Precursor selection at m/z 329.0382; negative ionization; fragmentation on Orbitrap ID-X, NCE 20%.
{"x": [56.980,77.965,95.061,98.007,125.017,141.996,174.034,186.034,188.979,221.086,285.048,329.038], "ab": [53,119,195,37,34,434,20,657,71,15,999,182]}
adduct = [M-H]-
neutral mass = 330.0456
precursor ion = C11H13N4O4S2-
fragments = 285.048 C10H13N4O2S2-, 186.034 C6H8N3O2S-, 141.996 C5H4NO2S-, 95.061 C5H7N2-, 77.965 NO2S-
neutral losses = CO2 (carbon dioxide) to 285.048
formula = C11H14N4O4S2
rdbe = 7
groups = carboxylic acid, sulfonamide, pyrazole, thiazole
smiles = c1(C)n[nH]c(C)c1S(=O)(=O)NCCc1nc(C(=O)O)cs1
